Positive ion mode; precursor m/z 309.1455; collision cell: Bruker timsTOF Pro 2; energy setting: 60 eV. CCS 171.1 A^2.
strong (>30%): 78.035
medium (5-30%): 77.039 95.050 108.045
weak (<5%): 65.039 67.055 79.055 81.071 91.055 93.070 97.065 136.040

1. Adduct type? [M+H]+
2. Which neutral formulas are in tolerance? C12H21FN2O6 (-0.5 ppm), C15H20N2O5 (+3.3 ppm), C15H20F4O2 (-5.6 ppm), C16H21FN2OS (+7.7 ppm); 34 CHNOPSFCl formulas within 10 ppm
3. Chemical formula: C15H20N2O5
4. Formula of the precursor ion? C15H21N2O5+
5. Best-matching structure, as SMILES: COc1cccnc1C(=O)NCC(C(=O)O)C1CCOCC1
